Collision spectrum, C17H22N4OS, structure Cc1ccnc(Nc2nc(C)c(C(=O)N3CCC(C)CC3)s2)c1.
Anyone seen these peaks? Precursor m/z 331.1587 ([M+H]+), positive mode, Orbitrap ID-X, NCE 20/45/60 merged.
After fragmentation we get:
mz = 331.1585; rel_int = 100.0; ion = C17H23N4OS+ | mz = 232.0541; rel_int = 52.1; ion = C11H10N3OS+ | mz = 204.0591; rel_int = 38.4; ion = C10H10N3S+ | mz = 151.0324; rel_int = 24.1; ion = C7H7N2S+ | mz = 55.0542; rel_int = 18.5; ion = C4H7+ | mz = 126.0912; rel_int = 14.9; ion = C7H12NO+ | mz = 83.0854; rel_int = 10.1; ion = C6H11+ | mz = 119.0603; rel_int = 5.8 | mz = 98.0963; rel_int = 4.5; ion = C6H12N+ | mz = 84.0807; rel_int = 2.7; ion = C5H10N+ | mz = 44.9794; rel_int = 2.6 | mz = 110.0600; rel_int = 2.1; ion = C6H8NO+
